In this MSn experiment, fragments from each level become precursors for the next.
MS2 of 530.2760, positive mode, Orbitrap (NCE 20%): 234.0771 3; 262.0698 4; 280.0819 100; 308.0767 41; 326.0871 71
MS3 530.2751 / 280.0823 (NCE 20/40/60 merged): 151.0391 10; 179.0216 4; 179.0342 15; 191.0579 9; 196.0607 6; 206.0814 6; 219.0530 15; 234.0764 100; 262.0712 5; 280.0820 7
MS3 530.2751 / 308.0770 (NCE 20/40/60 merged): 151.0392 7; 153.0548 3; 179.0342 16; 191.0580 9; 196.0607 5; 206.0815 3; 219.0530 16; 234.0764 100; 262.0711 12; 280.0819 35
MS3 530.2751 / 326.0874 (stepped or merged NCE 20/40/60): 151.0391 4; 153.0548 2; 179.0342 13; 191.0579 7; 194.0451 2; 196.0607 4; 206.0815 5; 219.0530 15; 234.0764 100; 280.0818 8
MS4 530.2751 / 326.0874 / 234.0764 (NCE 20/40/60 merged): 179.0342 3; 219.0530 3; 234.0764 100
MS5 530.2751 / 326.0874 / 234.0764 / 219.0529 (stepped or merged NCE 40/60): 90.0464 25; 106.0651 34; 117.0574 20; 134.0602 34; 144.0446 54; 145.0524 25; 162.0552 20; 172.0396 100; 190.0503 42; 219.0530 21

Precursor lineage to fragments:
C29H40NO8+, minus C16H26O2 gives C13H14NO6+
C29H40NO8+, minus C15H26O gives C14H14NO7+
C29H40NO8+, minus C15H24 gives C14H16NO8+, minus C2H4O4 gives C12H12NO4+, minus CH3 gives C11H9NO4+
{"adduct": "[M+H]+", "formula": "C29H39NO8", "smiles": "COc1cc2c(c(O)c1OCC=C(C)CCC=C(C)CCC=C(C)C)CN(C(CCC(=O)O)C(=O)O)C2=O"}
